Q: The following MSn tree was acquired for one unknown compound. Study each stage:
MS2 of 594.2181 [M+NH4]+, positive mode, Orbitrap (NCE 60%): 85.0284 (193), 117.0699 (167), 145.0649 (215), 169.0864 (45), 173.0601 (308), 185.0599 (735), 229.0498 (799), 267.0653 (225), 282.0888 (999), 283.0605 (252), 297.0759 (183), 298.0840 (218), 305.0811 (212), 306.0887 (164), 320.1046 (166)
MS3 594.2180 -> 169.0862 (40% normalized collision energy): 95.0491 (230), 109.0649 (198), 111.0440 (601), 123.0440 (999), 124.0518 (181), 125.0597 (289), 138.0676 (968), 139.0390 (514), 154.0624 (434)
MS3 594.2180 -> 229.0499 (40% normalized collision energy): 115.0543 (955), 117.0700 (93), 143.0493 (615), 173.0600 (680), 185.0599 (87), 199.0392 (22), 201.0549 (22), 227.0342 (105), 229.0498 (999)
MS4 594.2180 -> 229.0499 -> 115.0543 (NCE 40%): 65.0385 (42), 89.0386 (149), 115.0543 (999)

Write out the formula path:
C28H36NO13+ -(C19H23NO10)-> C9H13O3+
C28H36NO13+ -(C15H27NO9)-> C13H9O4+ -(C4H2O4)-> C9H7+
formula	C28H32O13
np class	Shikimates and Phenylpropanoids / Lignans
name	Podophyllotoxin 4-O-glucoside
smiles	COc1cc(C2c3cc4c(cc3C(OC3OC(CO)C(O)C(O)C3O)C3COC(=O)C23)OCO4)cc(OC)c1OC
